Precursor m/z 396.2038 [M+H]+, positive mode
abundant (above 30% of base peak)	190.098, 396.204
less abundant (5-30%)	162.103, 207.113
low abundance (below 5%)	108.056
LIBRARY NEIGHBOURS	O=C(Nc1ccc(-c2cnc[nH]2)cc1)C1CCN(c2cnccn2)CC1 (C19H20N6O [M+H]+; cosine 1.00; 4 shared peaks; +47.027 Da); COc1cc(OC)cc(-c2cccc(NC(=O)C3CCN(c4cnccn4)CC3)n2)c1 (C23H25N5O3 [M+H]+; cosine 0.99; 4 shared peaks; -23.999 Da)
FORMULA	C21H25N5O3
PRECURSOR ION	C21H26N5O3+
RDBE	12
SMILES	COc1ccc(NC(=O)C2CCN(c3ncccn3)CC2)cc1N1CCCC1=O
INSTRUMENT	Bruker timsTOF Pro 2
COLLISION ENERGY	20 eV
CCS	188.2
